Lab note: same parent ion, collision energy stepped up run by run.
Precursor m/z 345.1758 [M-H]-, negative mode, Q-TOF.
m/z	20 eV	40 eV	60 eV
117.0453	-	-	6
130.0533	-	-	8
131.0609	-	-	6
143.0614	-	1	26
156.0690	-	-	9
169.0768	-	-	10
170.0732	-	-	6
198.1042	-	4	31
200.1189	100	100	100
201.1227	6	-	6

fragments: 200.1189 C12H14N3-, 198.1042 C12H12N3-, 169.0768 C11H9N2-, 143.0614 C9H7N2-
formula: C18H26N4OS
smiles: CCC(CSC)NC(=O)N1CCC(c2nc3ccccc3[nH]2)CC1
